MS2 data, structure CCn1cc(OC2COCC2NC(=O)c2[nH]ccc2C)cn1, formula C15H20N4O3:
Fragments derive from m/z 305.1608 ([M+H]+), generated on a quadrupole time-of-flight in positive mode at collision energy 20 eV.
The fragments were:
strong (>30%): 108.045 [C6H6NO+] 198.124 [C9H16N3O2+]
medium (5-30%): 181.098 [C9H13N2O2+] 224.104 [C10H14N3O3+] 305.161 [C15H21N4O3+]
Collision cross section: 167.7
